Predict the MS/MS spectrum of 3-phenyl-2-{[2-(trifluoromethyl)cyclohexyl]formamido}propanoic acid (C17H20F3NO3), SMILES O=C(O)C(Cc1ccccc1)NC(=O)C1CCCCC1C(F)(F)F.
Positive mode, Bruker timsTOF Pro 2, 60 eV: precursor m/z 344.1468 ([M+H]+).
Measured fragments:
strong (>30%): 131.0673 120.0812 111.0610 109.0455 103.0548 91.0550
medium (5-30%): 103.0361 77.0394
